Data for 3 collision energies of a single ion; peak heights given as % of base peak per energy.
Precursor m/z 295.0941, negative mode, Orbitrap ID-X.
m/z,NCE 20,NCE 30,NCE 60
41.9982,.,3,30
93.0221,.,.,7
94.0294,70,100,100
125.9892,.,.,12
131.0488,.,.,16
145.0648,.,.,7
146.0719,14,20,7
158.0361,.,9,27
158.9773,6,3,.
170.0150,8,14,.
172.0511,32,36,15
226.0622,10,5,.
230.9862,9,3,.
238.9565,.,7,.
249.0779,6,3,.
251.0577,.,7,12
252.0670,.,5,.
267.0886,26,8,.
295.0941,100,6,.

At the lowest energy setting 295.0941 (C14H11N6O2-) is the base peak; at the highest, 94.0294 (C5H4NO-) is.
Question: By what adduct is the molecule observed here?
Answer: [M-H]-
Question: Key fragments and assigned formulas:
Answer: 94.0294 C5H4NO-, 41.9982 CNO-
Question: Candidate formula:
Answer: C14H12N6O2
Question: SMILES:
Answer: Cc1nnnn1-c1cccc(NC(=O)c2ccc(=O)[nH]c2)c1
Question: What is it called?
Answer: 6-hydroxy-N-[3-(5-methyl-1H-1,2,3,4-tetrazol-1-yl)phenyl]pyridine-3-carboxamide
